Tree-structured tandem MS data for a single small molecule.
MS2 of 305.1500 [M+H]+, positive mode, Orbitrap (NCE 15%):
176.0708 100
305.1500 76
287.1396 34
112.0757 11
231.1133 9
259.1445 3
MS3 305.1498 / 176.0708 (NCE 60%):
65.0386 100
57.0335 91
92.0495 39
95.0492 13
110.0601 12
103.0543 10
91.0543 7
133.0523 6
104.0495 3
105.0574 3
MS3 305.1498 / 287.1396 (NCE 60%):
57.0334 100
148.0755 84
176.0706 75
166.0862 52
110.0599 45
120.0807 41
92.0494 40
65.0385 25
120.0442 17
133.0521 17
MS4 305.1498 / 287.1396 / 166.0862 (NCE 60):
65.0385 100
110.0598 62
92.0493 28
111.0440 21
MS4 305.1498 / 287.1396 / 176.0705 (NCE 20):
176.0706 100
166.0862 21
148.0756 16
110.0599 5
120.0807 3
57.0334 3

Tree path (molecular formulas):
C16H21N2O4+, minus C6H11NO2 gives C10H10NO2+
C16H21N2O4+, minus H2O gives C16H19N2O3+, minus C6H9NO gives C10H10NO2+
- Neutral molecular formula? C16H20N2O4
- What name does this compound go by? 1-[3-(propionylamino)benzoyl]piperidine-3-carboxylic acid
- Any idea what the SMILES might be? CCC(=O)Nc1cccc(C(=O)N2CCCC(C(=O)O)C2)c1
